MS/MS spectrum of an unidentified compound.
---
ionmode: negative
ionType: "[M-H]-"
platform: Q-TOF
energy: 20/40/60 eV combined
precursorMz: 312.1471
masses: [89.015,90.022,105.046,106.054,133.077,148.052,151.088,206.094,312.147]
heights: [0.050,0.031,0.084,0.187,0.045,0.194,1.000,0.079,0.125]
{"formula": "C16H19N5O2", "smiles": "Cn1c(C#N)ccc1C(=O)NCC1CCCOC1c1cn[nH]c1"}
